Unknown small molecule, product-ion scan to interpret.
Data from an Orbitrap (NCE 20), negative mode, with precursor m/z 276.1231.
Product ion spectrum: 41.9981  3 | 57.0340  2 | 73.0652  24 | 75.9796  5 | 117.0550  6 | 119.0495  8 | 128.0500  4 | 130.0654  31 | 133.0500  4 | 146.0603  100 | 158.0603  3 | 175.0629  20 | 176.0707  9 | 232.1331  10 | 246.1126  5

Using [M-H]-, the arithmetic 276.1231 + 1.0073 gives 277.1304 Da for M.
Note: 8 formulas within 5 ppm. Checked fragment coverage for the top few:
C9H20N5O3P 0.0 ppm, 32%
C16H20FNS +1.2 ppm, 15%
C8H16FN7O3 +1.8 ppm, 90%
C13H21F2NOS -2.9 ppm, 16%
C15H19NO4 -3.7 ppm, 100%
Preferred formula C15H19NO4 -- -3.7 ppm, RDBE 7, strongest fragment support.
Going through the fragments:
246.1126 C14H16NO3-, loss of formaldehyde (CH2O)
232.1331 C14H18NO2-, loss of carbon dioxide (CO2)
176.0707 C10H10NO2-, loss of a Boc group, as isobutene + CO2 (C5H8O2)
175.0629 C10H9NO2-, loss of C5H9O2
146.0603 C9H8NO-, loss of C6H10O3
130.0654 C9H8N-, loss of C6H10O4
128.0500 C9H6N-, loss of C6H12O4
119.0495 C8H7O-, loss of C7H11NO3
73.0652 C4H9O-, loss of C11H9NO3
The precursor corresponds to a C15H19NO4 species with structure CC(C)(C)OC(=O)N1CCc2ccccc2C1C(=O)O.
Caveat: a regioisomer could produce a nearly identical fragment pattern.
